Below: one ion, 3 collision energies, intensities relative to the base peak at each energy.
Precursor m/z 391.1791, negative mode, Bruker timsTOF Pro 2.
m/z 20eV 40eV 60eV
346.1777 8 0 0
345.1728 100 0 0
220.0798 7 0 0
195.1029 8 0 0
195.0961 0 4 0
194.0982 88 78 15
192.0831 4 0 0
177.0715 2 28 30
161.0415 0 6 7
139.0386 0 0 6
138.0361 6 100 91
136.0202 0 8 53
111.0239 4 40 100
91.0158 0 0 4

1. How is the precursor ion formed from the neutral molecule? [M+HCOO]-
2. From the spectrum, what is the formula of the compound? C18H23FN4O2
3. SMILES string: Cc1nn(C)c(C)c1NC(=O)NC1CC(C)(C)Oc2cc(F)ccc21
